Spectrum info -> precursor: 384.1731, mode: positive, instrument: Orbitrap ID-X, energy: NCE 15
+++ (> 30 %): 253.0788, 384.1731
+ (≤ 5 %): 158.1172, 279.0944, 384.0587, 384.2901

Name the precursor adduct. [M+H]+. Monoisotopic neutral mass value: 383.1667. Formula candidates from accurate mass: C11H23F2N9O2S (-1.4 ppm), C21H25N3O2S (-2.4 ppm), C13H27ClFN7OS (-3.2 ppm), C29H21N (-4.1 ppm), C16H28F3N3S2 (-4.8 ppm); 42 CHNOPSFCl formulas within 5 ppm. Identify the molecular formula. C21H25N3O2S. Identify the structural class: Dibenzothiazepines. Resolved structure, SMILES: OCCOCCN1CCN(C2=Nc3ccccc3Sc3ccccc32)CC1. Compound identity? quetiapine.
